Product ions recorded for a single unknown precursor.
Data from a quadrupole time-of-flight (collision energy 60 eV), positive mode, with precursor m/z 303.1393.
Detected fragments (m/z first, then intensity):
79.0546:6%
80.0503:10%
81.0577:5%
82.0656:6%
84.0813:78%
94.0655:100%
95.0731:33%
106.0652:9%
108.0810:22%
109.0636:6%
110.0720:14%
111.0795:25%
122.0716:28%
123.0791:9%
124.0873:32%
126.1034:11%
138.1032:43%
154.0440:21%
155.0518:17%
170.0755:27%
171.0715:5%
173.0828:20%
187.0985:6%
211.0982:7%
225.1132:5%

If [M+H]+ is correct, the neutral compound is 303.1393 - 1.0073 = 302.1320 Da.
A 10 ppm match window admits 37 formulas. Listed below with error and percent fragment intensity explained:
C11H19FN6OS -1.6 ppm, 94%
C14H18N6S +2.2 ppm, 100%
C13H23ClN4S -3.9 ppm, 93%
C11H22N6S2 -9.0 ppm, 93%
Best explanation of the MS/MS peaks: C14H18N6S (+2.2 ppm, RDBE 9).
Reading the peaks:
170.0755 C7H12N3S+, loss of C7H7N3
155.0518 C6H9N3S+, loss of C8H10N3
154.0440 C6H8N3S+, loss of C8H11N3
138.1032 C7H12N3+, loss of C7H7N3S
124.0873 C6H10N3+, loss of C8H9N3S
122.0716 C6H8N3+, loss of C8H11N3S
111.0795 C5H9N3+, loss of C9H10N3S
Assign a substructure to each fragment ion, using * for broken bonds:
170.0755 *SCc1nnc(C(C)C)n1C
138.1032 *Cc1nnc(C(C)C)n1C
124.0873 *c1nnc(C(C)C)n1C
122.0716 *c1nnc(C(C)C)n1C
Pretty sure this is Cc1nnc(SCc2nnc(C(C)C)n2C)c(C#N)c1C - formula checks out as C14H18N6S.
